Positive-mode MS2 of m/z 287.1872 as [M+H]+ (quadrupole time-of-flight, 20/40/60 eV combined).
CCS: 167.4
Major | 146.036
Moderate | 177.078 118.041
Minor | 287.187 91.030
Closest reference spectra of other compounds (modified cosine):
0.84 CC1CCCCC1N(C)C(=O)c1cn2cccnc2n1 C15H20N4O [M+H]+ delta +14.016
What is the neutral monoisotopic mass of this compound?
286.1794
What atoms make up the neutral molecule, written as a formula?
C16H22N4O
Fragment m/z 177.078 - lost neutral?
C8H14
Annotated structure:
C1CCCCC(N(C)C(=O)c2cnn3cccnc23)CC1
Compound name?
N-cyclooctyl-N-methylpyrazolo[1,5-a]pyrimidine-3-carboxamide
